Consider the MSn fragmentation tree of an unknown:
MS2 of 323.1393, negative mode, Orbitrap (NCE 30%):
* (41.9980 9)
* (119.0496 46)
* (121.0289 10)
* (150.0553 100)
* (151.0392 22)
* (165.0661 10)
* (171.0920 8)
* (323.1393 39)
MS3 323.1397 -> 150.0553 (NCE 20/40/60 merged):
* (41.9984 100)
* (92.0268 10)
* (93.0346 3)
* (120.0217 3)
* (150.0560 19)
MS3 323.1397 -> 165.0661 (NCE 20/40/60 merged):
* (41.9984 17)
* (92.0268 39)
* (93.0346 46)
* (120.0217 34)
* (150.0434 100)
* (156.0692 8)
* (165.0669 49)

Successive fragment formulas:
C19H19N2O3- -(C11H11NO)-> C8H8NO2-
1. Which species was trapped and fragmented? [M-H]-
2. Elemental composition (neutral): C19H20N2O3
3. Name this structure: 3-ethyl-1-(4-methoxybenzoyl)-5-phenyl-4,5-dihydro-1H-pyrazol-5-ol
4. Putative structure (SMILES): CCC1=NN(C(=O)c2ccc(OC)cc2)C(O)(c2ccccc2)C1
